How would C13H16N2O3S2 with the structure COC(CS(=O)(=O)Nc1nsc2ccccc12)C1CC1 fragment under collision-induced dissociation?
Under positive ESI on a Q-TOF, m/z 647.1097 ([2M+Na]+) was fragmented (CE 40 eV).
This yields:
- STRONG, > 30 %: 335.050 [C13H16N2NaO3S2+]
- MEDIUM, 5–30 %: 234.960 [C7H4N2NaO2S2+]
- WEAK, ≤ 5 %: 170.998 [C7H4N2NaS+]
Ion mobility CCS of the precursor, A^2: 247.2
